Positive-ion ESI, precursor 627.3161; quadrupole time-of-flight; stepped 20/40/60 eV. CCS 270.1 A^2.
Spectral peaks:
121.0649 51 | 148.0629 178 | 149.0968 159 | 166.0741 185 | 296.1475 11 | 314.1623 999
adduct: [2M+H]+
formula: C16H19N5O2
fragments: 314.1623 C16H20N5O2+; 166.0741 C6H8N5O+; 148.0629 C6H6N5+
smiles: c1cc(NC(CC)c2ccc(OC)cc2)nn2c(CO)nnc12
